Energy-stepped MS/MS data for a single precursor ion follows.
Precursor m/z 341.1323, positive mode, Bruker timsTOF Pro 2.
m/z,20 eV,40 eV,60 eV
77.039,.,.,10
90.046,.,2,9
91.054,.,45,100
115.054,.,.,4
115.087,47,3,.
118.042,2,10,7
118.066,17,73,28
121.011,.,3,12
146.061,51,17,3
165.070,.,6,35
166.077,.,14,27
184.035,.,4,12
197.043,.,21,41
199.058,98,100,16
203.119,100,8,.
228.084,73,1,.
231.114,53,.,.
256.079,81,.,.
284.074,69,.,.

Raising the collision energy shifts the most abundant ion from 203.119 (C12H15N2O+) to 91.054 (C7H7+).
State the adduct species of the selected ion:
[M+H]+
Which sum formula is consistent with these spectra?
C19H20N2O2S
Structure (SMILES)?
O=C(CNC(=O)C(Sc1ccccc1)c1ccccc1)NC1CC1
